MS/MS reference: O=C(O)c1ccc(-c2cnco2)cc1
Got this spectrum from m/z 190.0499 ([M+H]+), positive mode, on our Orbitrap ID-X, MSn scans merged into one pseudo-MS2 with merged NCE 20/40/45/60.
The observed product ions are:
tall (>30%) | 91.054; 190.050 [C10H8NO3+]
medium (5-30%) | 65.038; 77.038 [C6H5+]; 89.039 [C7H5+]; 90.046; 95.049 [C6H7O+]; 107.049 [C7H7O+]; 117.057 [C8H7N+]; 134.060; 135.044
short (<5%) | 51.023; 79.054 [C6H7+]; 118.065 [C8H8N+]
